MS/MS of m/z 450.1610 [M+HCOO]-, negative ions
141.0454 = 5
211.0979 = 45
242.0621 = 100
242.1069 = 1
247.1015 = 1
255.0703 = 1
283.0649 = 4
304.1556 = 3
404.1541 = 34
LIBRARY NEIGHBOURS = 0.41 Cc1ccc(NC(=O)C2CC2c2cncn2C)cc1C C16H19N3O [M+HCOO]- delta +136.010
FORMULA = C22H23N5OS
SMILES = CCn1c(SCC(=O)NCCc2ccccc2)nnc1-c1c[nH]c2ccccc12
INSTRUMENT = Orbitrap ID-X
COLLISION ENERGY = NCE 30%
